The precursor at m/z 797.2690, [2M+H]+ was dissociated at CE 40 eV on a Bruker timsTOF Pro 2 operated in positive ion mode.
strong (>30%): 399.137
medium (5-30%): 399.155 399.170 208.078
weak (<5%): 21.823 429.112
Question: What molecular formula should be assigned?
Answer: C21H22N2O4S
Question: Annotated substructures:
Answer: amide, sulfone, benzene ring, pyridine, furan
Question: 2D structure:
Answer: CS(=O)(=O)CC1(CC(=O)NC(c2cccnc2)c2cc3ccccc3o2)CC1
